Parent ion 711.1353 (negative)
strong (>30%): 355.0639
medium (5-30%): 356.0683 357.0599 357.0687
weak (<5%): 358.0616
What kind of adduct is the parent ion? [2M-H]-. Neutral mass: 356.0710. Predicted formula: C14H17ClN4O3S. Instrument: Bruker timsTOF Pro 2. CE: 20 eV. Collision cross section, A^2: 244.1.
